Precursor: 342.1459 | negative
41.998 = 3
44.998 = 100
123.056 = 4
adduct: [M+HCOO]-
formula: C17H19N3O2
smiles: Cn1cc(C(N)=O)cc1C(=O)NCC1CC1c1ccccc1
instrument: Orbitrap ID-X
collision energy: 60% (normalized)
